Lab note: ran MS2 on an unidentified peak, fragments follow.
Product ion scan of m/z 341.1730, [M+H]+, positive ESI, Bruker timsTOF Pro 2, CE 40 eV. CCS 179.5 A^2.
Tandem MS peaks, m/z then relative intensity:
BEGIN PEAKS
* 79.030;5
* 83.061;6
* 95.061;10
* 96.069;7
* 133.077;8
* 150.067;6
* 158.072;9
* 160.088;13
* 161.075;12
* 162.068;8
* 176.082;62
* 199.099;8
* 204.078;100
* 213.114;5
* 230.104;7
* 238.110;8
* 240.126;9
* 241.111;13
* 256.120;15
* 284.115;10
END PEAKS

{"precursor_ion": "C17H21N6O2+", "fragments": "256.120 C13H14N5O+, 241.111 C13H13N4O+, 204.078 C10H10N3O2+, 176.082 C9H10N3O+, 160.088 C9H10N3+", "formula": "C17H20N6O2", "smiles": "C1(c2nccn2C)C(NC(=O)c2ccncn2)CCC(=O)N1C1CC1", "name": "N-[(2R,3R)-1-cyclopropyl-2-(1-methyl-1H-imidazol-2-yl)-6-oxopiperidin-3-yl]pyrimidine-4-carboxamide"}
